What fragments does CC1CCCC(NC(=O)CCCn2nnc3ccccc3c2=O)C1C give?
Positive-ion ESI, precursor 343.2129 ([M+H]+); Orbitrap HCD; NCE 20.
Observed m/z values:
mass/charge  relative abundance  label
69.070  25  C5H9+
85.076  51
86.060  674  C4H8NO+
111.116  29  C8H15+
188.070  550
195.185  629
196.169  999  C12H22NO+
297.196  41
